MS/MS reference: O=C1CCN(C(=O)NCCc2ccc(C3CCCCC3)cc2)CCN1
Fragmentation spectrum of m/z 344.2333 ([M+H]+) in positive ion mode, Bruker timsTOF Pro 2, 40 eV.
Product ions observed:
strong (>30%): 86.061 [C4H8NO+]
medium (5-30%): 187.148 [C14H19+] 115.087 [C5H11N2O+] 99.056 [C4H7N2O+] 98.061 [C5H8NO+] 73.077 [C3H9N2+]
weak (<5%): 148.076 [C9H10NO+] 105.070 [C8H9+]
